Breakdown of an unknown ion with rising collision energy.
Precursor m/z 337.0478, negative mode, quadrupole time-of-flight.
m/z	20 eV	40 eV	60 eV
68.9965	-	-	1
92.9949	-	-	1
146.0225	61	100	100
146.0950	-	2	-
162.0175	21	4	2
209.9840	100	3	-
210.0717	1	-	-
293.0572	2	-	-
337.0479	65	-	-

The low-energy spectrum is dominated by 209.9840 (C6H3F3NO2S-), the high-energy spectrum by 146.0225 (C6H3F3N-).
1. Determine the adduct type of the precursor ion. [M-H]-
2. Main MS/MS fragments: 209.9840 C6H3F3NO2S-, 146.0225 C6H3F3N-
3. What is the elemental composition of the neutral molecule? C12H13F3N2O4S
4. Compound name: 1-{[2-(trifluoromethyl)pyridin-3-yl]sulfonyl}piperidine-2-carboxylic acid
5. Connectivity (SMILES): O=C(O)C1CCCCN1S(=O)(=O)c1cccnc1C(F)(F)F
